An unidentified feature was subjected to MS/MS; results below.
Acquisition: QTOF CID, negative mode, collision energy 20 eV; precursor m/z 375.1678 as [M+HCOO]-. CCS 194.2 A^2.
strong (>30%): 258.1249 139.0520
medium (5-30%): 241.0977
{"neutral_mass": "330.1692", "precursor_ion": "C18H23N4O5-", "fragments": "258.1249 C14H16N3O2-, 241.0977 C14H13N2O2-, 139.0520 C6H7N2O2-", "formula": "C17H22N4O3", "rdbe": "9", "groups": "amide, aniline nitrogen, benzene ring, pyrimidine", "smiles": "c1ccc(C)cc1N(CCC(N)=O)Cc1cc(=O)n(C)c(=O)n1C"}
